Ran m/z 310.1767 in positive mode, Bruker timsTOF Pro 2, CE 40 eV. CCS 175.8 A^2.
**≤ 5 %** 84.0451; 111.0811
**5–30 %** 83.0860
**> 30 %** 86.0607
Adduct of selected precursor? [M+H]+. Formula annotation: C15H23N3O4. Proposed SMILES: CC1(C)CC(C(=O)N2CCOCC2c2noc(COC)n2)C1.
